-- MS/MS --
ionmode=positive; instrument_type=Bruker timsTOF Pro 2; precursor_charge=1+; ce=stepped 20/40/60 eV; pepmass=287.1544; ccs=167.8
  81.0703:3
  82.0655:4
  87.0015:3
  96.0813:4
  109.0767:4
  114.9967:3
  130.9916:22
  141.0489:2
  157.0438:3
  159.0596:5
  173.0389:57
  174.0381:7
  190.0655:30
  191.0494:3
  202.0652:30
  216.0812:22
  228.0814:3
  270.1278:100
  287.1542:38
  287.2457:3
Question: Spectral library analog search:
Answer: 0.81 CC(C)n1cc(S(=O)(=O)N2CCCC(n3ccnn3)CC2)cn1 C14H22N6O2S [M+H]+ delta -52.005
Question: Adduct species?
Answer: [M+H]+
Question: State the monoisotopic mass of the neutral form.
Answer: 286.1463
Question: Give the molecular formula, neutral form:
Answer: C12H22N4O2S
Question: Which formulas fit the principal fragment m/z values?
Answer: 270.1278 C12H20N3O2S+; 216.0812 C8H14N3O2S+; 202.0652 C7H12N3O2S+; 190.0655 C6H12N3O2S+; 173.0389 C6H9N2O2S+
Question: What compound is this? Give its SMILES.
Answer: CC1CC(N)CCN1S(=O)(=O)c1cn(C(C)C)cn1
